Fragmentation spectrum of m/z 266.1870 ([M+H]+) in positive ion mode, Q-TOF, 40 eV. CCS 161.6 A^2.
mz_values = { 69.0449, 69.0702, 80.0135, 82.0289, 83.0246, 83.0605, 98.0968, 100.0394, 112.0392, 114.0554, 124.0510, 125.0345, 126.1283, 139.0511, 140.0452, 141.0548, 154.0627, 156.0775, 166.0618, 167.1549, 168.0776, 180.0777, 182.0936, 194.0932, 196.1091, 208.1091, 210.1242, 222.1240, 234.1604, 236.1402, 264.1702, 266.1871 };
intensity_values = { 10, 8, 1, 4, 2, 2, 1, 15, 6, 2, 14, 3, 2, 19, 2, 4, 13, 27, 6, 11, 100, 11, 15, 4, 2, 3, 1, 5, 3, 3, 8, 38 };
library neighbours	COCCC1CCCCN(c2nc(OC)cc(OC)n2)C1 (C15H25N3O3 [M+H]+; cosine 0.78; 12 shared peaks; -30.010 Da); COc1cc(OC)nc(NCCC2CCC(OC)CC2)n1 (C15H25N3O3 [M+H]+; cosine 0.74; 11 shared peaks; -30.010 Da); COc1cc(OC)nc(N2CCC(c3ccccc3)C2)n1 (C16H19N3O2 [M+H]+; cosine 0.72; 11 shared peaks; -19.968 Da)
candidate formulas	C11H24FN3O3 (-1.7 ppm), C14H23N3O2 (+2.6 ppm), C12H28NO3P (-3.6 ppm), C9H24ClN7 (+5.9 ppm), C7H20FN9O (+8.4 ppm); 7 CHNOPSFCl formulas within 10 ppm
formula	C14H23N3O2
fragments	182.0936 C8H12N3O2+, 180.0777 C8H10N3O2+, 168.0776 C7H10N3O2+, 156.0775 C6H10N3O2+, 154.0627 C6H8N3O2+, 139.0511 C6H7N2O2+, 124.0510 C5H6N3O+, 69.0702 C5H9+
smiles	CCC1CCCN(c2nc(OC)cc(OC)n2)CC1
